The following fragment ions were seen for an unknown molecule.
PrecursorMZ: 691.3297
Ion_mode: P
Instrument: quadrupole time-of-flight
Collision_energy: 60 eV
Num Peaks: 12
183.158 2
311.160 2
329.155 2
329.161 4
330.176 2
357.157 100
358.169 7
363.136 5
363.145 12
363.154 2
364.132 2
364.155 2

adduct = [2M+Na]+
neutral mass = 334.1693
formula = C18H23FN2O3
rdbe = 8
groups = amide; lactam; alcohol; benzene ring; aryl fluoride
smiles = O=C(CN1CCCCC(O)C1=O)NCC1(c2ccc(F)cc2)CC1
name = N-{[1-(4-fluorophenyl)cyclopropyl]methyl}-2-(3-hydroxy-2-oxoazepan-1-yl)acetamide
